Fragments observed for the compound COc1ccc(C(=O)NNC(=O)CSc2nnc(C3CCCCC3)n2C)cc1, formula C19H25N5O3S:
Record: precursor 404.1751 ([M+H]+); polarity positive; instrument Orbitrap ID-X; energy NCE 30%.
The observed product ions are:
(135.0437,91) [C8H7O2+], (149.0706,4) [C8H9N2O+], (189.0656,11) [C10H9N2O2+], (198.1058,10) [C9H16N3S+], (207.0762,6) [C10H11N2O3+], (238.1009,100) [C11H16N3OS+], (386.1648,9) [C19H24N5O2S+], (404.1764,10) [C19H26N5O3S+]
